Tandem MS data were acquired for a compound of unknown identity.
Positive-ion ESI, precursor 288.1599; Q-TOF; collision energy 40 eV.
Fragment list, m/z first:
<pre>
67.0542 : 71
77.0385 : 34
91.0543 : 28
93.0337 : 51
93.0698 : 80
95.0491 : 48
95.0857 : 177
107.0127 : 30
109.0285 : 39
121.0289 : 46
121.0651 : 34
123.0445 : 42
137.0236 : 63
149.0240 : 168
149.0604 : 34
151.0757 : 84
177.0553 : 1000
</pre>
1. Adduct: [M+H]+
2. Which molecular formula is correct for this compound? C17H21NO3
3. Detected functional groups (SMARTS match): amide; benzene ring
4. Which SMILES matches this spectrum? O=C(NCC1CC=CCC1)c1ccc2c(c1)OCCCO2
5. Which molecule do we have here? N-[(cyclohex-3-en-1-yl)methyl]-3,4-dihydro-2H-1,5-benzodioxepine-7-carboxamide
